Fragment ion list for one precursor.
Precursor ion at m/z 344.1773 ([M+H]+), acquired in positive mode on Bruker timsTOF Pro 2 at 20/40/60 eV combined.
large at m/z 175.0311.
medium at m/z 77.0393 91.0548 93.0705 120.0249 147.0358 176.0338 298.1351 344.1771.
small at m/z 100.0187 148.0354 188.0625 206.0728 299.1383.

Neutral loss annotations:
C2H6O (ethanol) to 298.1351
Identify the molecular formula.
C19H22FN3O2
Structure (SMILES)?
CCOC1CC(N(C)C(=O)c2cc3nccnc3cc2F)C12CCC2
